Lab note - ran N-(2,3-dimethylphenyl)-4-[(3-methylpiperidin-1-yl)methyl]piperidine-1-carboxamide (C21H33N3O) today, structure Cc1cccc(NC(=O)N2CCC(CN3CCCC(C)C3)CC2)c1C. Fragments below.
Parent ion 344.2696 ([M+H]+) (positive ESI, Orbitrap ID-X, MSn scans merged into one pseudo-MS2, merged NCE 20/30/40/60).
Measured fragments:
| mass | RA | annotation |
| ---: | ---: | ---: |
| 41.0386 | 22 | C3H5+ |
| 44.0494 | 29 | C2H6N+ |
| 55.0542 | 70 | C4H7+ |
| 58.0650 | 40 | C3H8N+ |
| 69.0697 | 84 | C5H9+ |
| 70.0650 | 25 | C4H8N+ |
| 79.0541 | 42 | C6H7+ |
| 81.0697 | 26 | C6H9+ |
| 96.0806 | 20 | C6H10N+ |
| 98.0962 | 999 | C6H12N+ |
| 112.1119 | 518 | C7H14N+ |
| 124.0756 | 33 | C7H10NO+ |
| 126.0912 | 70 | C7H12NO+ |
| 223.1806 | 560 | C13H23N2O+ |
| 245.1651 | 55 | C15H21N2O+ |
| 344.2695 | 649 | C21H34N3O+ |
